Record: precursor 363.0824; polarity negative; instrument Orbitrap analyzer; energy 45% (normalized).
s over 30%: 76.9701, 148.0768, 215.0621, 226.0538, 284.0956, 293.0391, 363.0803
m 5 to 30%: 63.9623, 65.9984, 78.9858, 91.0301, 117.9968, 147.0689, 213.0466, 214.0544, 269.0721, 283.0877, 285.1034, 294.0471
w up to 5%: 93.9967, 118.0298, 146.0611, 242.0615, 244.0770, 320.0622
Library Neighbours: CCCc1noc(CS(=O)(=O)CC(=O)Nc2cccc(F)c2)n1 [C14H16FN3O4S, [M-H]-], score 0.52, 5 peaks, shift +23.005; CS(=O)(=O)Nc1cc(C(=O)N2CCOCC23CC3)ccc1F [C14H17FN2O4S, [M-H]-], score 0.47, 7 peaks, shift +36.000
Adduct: [M-H]-
Candidate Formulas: C11H17ClN6O6 (-0.4 ppm), C17H17FN2O4S (+1.0 ppm), C12H15ClF6N4 (+2.0 ppm), C10H14F6N6S (-2.2 ppm), C12H17F5N2O3S (+4.6 ppm); 68 CHNOPSFCl formulas within 5 ppm
Formula: C17H17FN2O4S
Precursor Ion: C17H16FN2O4S-
Fragments: 285.1034 C16H14FN2O2-; 226.0538 C10H12NO3S-; 215.0621 C12H8FN2O-; 148.0768 C9H10NO-; 147.0689 C9H9NO-; 78.9858 CH3O2S-; 76.9701 CHO2S-; 63.9623 O2S-
Class: Benzoxazines / Benzoxazinones
Smiles: c1cc(N2C(=O)C(C)(C)Oc3cc(NS(C)(=O)=O)ccc32)ccc1F
